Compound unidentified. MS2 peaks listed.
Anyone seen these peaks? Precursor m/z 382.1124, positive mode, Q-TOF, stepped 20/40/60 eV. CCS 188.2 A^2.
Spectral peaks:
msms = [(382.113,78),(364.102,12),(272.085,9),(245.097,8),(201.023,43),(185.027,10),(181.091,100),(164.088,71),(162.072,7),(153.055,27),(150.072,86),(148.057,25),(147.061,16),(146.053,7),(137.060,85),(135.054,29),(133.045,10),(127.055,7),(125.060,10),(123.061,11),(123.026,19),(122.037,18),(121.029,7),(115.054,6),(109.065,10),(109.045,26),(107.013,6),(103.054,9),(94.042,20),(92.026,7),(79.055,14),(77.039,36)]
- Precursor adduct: [M+H]+
- Assigned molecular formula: C18H20FNO5S
- Structure, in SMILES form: COc1ccc(S(=O)(=O)N2CCOC(c3ccc(F)cc3)C2)cc1OC
